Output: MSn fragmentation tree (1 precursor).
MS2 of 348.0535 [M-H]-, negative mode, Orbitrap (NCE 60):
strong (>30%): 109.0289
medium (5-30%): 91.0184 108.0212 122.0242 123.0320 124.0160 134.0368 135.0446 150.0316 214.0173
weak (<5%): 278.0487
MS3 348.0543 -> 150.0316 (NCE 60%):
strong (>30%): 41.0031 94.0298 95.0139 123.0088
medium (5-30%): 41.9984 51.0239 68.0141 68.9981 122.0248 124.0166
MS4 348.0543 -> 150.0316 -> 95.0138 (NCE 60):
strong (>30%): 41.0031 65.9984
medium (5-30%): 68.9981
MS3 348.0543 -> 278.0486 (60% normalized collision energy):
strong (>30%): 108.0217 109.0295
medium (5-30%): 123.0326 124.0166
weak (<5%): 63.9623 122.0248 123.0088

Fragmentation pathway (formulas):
C16H14NO6S- -(C3H2O2)-> C13H12NO4S-
- What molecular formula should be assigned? C16H15NO6S
- Suggested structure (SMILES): O=C(O)c1ccc(CNS(=O)(=O)c2ccc3c(c2)OCCO3)cc1
